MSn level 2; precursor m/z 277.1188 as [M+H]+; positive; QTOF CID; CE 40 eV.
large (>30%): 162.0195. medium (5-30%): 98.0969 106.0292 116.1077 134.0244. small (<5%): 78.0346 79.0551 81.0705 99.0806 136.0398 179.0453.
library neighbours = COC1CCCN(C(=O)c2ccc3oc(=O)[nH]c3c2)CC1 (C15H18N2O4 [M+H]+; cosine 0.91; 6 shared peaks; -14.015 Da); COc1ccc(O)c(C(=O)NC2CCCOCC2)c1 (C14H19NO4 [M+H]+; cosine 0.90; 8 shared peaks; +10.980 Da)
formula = C14H16N2O4
smiles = CC1(C)OCCC1NC(=O)c1ccc2oc(=O)[nH]c2c1
